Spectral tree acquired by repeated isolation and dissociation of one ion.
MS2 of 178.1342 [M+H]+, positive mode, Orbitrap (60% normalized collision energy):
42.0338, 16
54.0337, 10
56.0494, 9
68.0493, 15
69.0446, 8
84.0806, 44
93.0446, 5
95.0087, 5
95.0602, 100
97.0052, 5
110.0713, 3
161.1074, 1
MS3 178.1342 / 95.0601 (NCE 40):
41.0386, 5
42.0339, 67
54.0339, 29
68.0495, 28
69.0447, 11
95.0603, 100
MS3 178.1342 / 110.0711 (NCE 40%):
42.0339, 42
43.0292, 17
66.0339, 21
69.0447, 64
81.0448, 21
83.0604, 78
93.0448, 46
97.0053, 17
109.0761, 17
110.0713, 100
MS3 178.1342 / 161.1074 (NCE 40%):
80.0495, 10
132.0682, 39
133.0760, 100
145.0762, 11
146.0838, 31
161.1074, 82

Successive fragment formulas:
C10H16N3+, minus C5H9N gives C5H7N2+
C10H16N3+, minus C5H8 gives C5H8N3+
C10H16N3+, minus H3N gives C10H13N2+
Which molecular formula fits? C10H15N3
What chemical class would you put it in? Amines
SMILES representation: Cc1nccnc1N1CCCCC1
Identity: Modaline
